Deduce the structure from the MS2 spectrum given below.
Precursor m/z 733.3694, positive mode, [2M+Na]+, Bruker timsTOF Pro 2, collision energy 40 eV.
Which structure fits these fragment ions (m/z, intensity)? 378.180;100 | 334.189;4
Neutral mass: 355.1896
Which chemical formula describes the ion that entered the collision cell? C40H50N6NaO6+
Formula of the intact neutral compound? C20H25N3O3
SMILES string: C1(C)CCN(C(=O)COc2nnc(-c3ccccc3)o2)C2CCCCC12
Identify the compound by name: 1-(4-methyl-decahydroquinolin-1-yl)-2-[(5-phenyl-1,3,4-oxadiazol-2-yl)oxy]ethan-1-one
